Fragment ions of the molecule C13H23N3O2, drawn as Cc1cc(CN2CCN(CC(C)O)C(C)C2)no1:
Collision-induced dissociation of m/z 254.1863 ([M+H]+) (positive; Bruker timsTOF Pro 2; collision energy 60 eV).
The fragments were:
"68.050","0.033" (C4H6N+); "70.065","0.140" (C4H8N+); "72.081","0.066" (C4H10N+); "80.049","0.052" (C5H6N+); "82.065","0.244" (C5H8N+)
"83.060","0.132" (C4H7N2+); "83.073","0.036" (C5H9N+); "84.081","0.141" (C5H10N+); "94.065","0.039" (C6H8N+); "96.068","0.066" (C5H8N2+)
"96.081","0.036" (C6H10N+); "97.076","0.162" (C5H9N2+); "98.084","0.057" (C5H10N2+); "100.075","0.039" (C5H10NO+); "111.092","1.000" (C6H11N2+)
"156.124","0.028" (C8H16N2O+)
Ion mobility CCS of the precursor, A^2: 159.2
